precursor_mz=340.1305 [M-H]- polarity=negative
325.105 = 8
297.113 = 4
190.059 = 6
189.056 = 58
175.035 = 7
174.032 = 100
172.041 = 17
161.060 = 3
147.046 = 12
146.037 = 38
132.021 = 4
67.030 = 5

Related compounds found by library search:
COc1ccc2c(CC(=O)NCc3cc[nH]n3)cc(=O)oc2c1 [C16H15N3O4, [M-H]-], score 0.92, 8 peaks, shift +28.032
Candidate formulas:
C18H19N3O4 (+0.6 ppm), C9H18F3N9S (+5.8 ppm), C16H18F3N3O2 (+7.8 ppm); 58 CHNOPSFCl formulas within 10 ppm
Identify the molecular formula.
C18H19N3O4
Formula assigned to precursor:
C18H18N3O4-
Detected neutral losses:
CH3 (a methyl radical) to 325.105
Total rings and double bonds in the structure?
11
In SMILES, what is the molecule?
c1nccn1CCCNC(=O)Cc1cc(=O)oc2cc(OC)ccc12
Which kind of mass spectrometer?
Bruker timsTOF Pro 2
Collision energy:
40 eV
CCS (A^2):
189.6
